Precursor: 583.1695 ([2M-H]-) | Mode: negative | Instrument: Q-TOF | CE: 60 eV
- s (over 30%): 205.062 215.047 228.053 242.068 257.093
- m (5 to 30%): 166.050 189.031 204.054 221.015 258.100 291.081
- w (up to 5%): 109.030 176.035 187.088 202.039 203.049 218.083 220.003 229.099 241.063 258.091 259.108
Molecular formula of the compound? C14H16N2O3S. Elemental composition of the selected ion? C28H31N4O6S2-. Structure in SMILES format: CCc1cnc(CN(C)C(=O)c2cc(O)cc(O)c2)s1.
